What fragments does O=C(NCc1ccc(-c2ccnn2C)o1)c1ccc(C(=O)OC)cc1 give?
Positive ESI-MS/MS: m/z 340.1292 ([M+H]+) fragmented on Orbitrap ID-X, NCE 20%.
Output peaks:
340.1285 ... 100 "C18H18N3O4+"; 161.0709 ... 68 "C9H9N2O+"; 326.1136 ... 13 "C17H16N3O4+"; 149.0709 ... 6 "C8H9N2O+"; 123.0437 ... 4 "C7H7O2+"
